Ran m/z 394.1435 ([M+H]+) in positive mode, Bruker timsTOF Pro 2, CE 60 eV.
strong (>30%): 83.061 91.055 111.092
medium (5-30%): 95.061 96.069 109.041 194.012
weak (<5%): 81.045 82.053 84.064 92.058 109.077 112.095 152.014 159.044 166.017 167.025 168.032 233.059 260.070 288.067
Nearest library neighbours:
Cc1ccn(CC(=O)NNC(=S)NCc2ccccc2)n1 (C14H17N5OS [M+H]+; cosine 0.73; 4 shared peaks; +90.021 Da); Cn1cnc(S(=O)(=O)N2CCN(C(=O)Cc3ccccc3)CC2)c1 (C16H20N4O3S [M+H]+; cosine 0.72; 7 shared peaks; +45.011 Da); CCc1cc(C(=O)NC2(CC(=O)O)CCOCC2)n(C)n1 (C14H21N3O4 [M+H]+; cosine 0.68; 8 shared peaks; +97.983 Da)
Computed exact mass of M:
393.1356
Empirical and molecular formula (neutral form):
C21H20ClN5O
Any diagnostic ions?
91.055 = benzyl/tropylium
Sum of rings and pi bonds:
14
Structural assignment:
CCn1nc(C)cc1C(=O)Nc1nc2cccc(Cl)c2n1Cc1ccccc1
